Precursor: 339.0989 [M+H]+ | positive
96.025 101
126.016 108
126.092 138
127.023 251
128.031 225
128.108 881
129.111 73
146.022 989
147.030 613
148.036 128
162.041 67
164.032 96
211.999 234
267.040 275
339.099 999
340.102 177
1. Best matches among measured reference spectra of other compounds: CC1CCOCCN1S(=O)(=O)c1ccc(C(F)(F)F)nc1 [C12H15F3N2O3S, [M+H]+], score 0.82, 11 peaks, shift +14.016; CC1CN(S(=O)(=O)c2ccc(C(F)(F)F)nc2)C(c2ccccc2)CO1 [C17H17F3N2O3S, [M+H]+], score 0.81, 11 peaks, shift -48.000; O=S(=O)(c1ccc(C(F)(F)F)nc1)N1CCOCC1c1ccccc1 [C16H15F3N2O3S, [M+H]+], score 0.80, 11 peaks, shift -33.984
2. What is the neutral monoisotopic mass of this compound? 338.0912
3. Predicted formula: C13H17F3N2O3S
4. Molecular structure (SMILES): CC1CN(S(=O)(=O)c2ccc(C(F)(F)F)nc2)C(C)(C)CO1
5. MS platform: Bruker timsTOF Pro 2
6. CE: 20/40/60 eV combined
7. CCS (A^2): 172.0
